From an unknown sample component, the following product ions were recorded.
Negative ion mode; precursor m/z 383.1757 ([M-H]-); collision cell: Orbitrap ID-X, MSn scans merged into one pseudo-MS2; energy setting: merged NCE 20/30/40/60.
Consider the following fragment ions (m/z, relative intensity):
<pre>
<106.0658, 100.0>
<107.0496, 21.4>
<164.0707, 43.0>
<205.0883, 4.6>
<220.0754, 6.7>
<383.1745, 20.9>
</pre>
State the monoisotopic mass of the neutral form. 384.1838. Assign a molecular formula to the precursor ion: C25H23N2O2-. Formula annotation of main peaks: 164.0707 C9H10NO2-; 107.0496 C7H7O-; 106.0658 C7H8N-. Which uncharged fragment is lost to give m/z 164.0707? C16H13N. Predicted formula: C25H24N2O2. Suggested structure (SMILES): Cc1ccccc1OCC(=O)NCC(c1ccccc1)c1c[nH]c2ccccc12.
